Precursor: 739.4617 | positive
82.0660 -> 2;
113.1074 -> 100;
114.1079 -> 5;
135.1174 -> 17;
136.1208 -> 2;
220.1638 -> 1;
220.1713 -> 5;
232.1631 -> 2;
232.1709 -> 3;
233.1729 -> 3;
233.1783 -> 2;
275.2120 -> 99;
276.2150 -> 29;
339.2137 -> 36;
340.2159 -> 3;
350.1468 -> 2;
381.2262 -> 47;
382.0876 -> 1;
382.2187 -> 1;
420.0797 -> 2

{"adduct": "[2M+Na]+", "formula": "C20H30N4O2", "precursor_ion": "C40H60N8NaO4+", "fragments": "381.2262 C20H30N4NaO2+, 275.2120 C17H27N2O+, 220.1713 C14H22NO+, 135.1174 C10H15+, 113.1074 C6H13N2+", "groups": "amide; tertiary amine", "name": "1-(adamantane-2-carbonyl)-4-[(5-methyl-1,2,4-oxadiazol-3-yl)methyl]-1,4-diazepane", "smiles": "Cc1nc(CN2CCCN(C(=O)C3C4CC5CC(C4)CC3C5)CC2)no1", "instrument": "Bruker timsTOF Pro 2", "collision_energy": "60 eV", "ccs": "262.7"}
